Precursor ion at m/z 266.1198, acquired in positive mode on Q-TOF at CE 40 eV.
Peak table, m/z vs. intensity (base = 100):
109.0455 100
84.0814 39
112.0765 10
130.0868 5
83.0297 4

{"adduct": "[M+H]+", "precursor_ion": "C14H17FNO3+", "diagnostic_ions": "109.0455 = fluorobenzyl", "formula": "C14H16FNO3", "rdbe": "7", "groups": "carboxylic acid, amide, benzene ring, pyrrolidine, aryl fluoride", "smiles": "CC1(C(=O)O)CCN(C(=O)Cc2ccc(F)cc2)C1"}
